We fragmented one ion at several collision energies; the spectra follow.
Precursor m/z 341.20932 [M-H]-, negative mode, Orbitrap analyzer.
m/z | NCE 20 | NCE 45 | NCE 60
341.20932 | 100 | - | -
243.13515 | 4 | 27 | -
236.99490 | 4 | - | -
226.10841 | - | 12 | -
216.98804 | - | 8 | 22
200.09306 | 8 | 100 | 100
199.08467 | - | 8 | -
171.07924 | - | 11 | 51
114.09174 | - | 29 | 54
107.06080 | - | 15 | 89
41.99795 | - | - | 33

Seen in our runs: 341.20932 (C18H25N6O-) tops the low-energy scan, 200.09306 (C10H10N5-) tops the high-energy scan.
Q: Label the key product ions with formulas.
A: 243.13515 C12H15N6-, 226.10841 C12H12N5-, 200.09306 C10H10N5-, 114.09174 C6H12NO-, 107.06080 C6H7N2-, 41.99795 CNO-
Q: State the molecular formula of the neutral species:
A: C18H26N6O
Q: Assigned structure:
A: CCC(CC)C(=O)NCCNc1ccc(Nc2cccc(C)n2)nn1
